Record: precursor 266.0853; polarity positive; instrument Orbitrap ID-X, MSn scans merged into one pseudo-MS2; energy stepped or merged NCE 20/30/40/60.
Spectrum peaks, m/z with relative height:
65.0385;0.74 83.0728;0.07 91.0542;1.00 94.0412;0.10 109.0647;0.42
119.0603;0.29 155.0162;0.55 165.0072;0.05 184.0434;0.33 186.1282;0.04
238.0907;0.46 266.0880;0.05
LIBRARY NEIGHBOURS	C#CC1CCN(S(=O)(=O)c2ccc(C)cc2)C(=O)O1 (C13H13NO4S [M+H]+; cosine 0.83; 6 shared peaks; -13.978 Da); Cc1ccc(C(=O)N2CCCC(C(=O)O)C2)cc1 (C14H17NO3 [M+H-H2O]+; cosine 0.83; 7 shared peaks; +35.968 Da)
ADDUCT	[M+H-H2O]+
NEUTRAL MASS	283.0878
FORMULA	C13H17NO4S
FRAGMENTS	238.0907 C12H16NO2S+; 184.0434 C8H10NO2S+; 155.0162 C7H7O2S+; 91.0542 C7H7+; 65.0385 C5H5+
NEUTRAL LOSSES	CO (carbon monoxide) to 238.0907
SMILES	Cc1ccc(S(=O)(=O)N2CCCC(C(=O)O)C2)cc1
